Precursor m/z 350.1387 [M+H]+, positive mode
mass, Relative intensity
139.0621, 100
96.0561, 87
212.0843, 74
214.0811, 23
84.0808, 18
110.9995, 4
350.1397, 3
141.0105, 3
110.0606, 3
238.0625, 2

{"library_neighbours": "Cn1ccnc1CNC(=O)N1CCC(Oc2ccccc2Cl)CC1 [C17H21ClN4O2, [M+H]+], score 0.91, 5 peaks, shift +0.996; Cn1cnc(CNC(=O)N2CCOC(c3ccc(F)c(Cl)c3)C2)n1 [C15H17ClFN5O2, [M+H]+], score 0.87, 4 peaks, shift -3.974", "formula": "C16H20ClN5O2", "fragments": "212.0843 C11H15ClNO+; 139.0621 C5H7N4O+; 96.0561 C4H6N3+", "groups": "urea, benzene ring, piperidine, aryl chloride", "smiles": "Cn1ncnc1CNC(=O)N1CCC(Oc2ccccc2Cl)CC1", "name": "4-(2-chlorophenoxy)-N-[(1-methyl-1H-1,2,4-triazol-5-yl)methyl]piperidine-1-carboxamide", "instrument": "Bruker timsTOF Pro 2", "collision_energy": "20/40/60 eV combined", "ccs": "177.8"}
